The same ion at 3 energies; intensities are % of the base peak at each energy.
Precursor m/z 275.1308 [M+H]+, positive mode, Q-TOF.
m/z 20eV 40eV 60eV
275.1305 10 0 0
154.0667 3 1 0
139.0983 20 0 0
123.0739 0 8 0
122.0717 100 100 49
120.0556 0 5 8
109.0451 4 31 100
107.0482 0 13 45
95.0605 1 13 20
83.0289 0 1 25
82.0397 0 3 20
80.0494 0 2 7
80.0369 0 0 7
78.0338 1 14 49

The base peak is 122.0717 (C6H8N3+) when the collision energy is low and 109.0451 (C7H6F+) when it is high.
Give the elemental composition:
C14H15FN4O
Putative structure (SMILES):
O=C(Cc1ccc(F)cc1)NC1(c2nnc[nH]2)CCC1
